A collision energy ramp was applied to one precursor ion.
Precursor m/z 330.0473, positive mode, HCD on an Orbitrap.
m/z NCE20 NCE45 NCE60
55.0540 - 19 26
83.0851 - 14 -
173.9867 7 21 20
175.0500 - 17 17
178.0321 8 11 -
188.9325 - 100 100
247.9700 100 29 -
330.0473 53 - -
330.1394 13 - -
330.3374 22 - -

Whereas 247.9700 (C9H8Cl2NOS+) is the most intense fragment under gentle conditions, 188.9325 (C7H3Cl2S+) prevails under harsh ones.
Question: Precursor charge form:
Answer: [M+H]+
Question: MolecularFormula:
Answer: C15H17Cl2NOS
Question: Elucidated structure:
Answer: O=C1CSC(c2cccc(Cl)c2Cl)N1C1CCCCC1
